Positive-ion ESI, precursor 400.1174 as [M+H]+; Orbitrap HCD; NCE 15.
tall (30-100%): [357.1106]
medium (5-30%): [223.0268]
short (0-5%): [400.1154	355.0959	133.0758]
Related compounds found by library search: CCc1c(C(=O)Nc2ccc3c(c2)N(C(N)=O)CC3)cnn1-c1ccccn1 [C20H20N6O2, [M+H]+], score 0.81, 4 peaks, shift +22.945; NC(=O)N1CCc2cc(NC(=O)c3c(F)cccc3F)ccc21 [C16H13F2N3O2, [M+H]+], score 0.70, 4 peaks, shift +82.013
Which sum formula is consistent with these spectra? C19H18ClN5O3
Interpreted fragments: 357.1106 C18H18ClN4O2+; 223.0268 C10H8ClN2O2+
Which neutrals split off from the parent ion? CHNO (isocyanic acid) to 357.1106
Compound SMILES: c1c(NC(=O)c2cc(N3CCNC3=O)ccc2Cl)ccc2c1CCN2C(N)=O
